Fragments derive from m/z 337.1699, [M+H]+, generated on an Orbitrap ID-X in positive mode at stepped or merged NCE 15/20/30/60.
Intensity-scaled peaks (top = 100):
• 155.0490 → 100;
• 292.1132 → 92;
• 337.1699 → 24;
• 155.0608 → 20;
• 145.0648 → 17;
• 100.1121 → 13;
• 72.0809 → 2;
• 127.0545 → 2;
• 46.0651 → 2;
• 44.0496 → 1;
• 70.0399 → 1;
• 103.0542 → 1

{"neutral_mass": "336.1638", "formula": "C21H21FN2O", "smiles": "CN(C)C(CNC(=O)c1ccc2ccccc2c1)c1ccc(F)cc1"}
